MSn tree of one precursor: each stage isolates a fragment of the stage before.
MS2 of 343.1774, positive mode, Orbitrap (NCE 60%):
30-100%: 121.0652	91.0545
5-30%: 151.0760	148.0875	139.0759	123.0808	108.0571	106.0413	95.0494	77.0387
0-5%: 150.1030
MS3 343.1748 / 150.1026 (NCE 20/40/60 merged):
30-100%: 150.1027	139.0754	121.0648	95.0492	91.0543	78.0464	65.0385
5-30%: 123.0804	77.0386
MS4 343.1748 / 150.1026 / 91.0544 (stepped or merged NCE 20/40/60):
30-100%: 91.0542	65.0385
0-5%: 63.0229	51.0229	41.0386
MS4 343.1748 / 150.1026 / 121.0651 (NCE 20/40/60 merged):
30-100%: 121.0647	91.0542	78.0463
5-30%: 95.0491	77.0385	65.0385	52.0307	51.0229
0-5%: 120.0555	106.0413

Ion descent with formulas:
C18H23N4O3+, minus C10H11NO3 gives C8H12N3+, minus CH5N3 gives C7H7+
Q: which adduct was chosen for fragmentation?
[M+H]+
Neutral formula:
C18H22N4O3
Proposed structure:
COc1ccc(OC)c(CNC(=O)c2ccnc(N3CCCC3)n2)c1
